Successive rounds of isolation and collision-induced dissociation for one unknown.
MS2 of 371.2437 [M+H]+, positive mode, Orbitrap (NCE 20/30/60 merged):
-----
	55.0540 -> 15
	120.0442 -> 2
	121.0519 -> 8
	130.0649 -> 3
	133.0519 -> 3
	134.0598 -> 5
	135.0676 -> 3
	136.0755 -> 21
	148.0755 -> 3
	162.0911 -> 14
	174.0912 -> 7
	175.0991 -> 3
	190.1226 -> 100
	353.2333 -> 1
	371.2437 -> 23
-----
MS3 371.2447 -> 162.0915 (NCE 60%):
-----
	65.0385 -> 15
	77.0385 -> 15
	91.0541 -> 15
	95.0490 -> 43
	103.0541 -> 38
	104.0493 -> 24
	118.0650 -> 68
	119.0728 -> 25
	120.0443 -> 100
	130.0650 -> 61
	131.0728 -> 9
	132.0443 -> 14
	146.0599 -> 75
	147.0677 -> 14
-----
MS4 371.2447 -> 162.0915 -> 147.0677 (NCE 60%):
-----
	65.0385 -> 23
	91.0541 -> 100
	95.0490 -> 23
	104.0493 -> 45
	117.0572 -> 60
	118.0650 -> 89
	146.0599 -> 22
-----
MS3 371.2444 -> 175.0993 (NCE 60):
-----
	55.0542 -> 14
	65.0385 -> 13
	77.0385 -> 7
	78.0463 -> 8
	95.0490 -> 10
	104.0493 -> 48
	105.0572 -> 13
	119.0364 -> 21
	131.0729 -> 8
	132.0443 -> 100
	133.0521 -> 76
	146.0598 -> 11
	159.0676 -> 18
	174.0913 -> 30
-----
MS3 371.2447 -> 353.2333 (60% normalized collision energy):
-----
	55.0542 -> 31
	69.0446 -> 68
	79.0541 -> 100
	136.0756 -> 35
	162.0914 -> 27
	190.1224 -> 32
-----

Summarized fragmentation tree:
C21H31N4O2+ -(C11H19N3O)-> C10H12NO+ -(CH3)-> C9H9NO+
C21H31N4O2+ -(C10H18N3O)-> C11H13NO+
C21H31N4O2+ -(H2O)-> C21H29N4O+
Formula: C21H30N4O2
Smiles: COc1ccccc1N1CCC(NC2CC(Cn3cccn3)CC2O)CC1
